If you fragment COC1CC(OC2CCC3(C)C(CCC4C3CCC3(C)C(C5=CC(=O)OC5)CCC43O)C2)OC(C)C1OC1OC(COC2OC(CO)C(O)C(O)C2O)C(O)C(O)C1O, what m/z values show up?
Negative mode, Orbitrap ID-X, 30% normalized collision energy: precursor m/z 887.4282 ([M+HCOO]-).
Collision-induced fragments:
101.024[100] = C4H5O3-
161.045[97] = C6H9O5-
71.013[78] = C3H3O2-
113.024[53] = C5H5O3-
89.024[41] = C3H5O3-
73.029[27] = C3H5O2-
119.035[25] = C4H7O4-
59.013[24] = C2H3O2-
